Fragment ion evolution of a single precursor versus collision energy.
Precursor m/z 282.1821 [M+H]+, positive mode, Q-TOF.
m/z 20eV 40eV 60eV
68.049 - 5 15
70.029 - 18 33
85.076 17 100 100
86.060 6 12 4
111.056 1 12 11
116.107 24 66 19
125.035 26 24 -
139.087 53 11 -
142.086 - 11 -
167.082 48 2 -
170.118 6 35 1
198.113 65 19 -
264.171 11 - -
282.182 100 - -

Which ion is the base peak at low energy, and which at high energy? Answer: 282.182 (C14H24N3O3+) and 85.076 (C4H9N2+), respectively.
List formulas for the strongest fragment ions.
264.171 C14H22N3O2+; 170.118 C9H16NO2+; 167.082 C8H11N2O2+; 142.086 C7H12NO2+; 139.087 C7H11N2O+; 125.035 C5H5N2O2+; 116.107 C6H14NO+; 111.056 C5H7N2O+
Based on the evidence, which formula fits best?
C14H23N3O3
Proposed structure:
CCCc1noc(CCC(=O)N2CCOC(CC)C2)n1
Identified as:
1-(2-ethylmorpholin-4-yl)-3-(3-propyl-1,2,4-oxadiazol-5-yl)propan-1-one
